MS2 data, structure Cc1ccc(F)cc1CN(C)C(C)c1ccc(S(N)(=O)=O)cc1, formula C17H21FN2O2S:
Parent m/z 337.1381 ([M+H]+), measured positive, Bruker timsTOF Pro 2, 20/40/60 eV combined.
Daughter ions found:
337.139|15 (C17H22FN2O2S+), 184.044|100 (C8H10NO2S+), 154.103|46 (C9H13FN+), 152.088|2 (C9H11FN+), 123.061|93 (C8H8F+), 121.065|19, 120.081|50, 105.070|7 (C8H9+), 104.062|14 (C8H8+), 103.055|32, 93.071|6, 91.055|6, 79.981|5 (H2NO2S+), 77.040|16
Ion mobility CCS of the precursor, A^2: 182.3
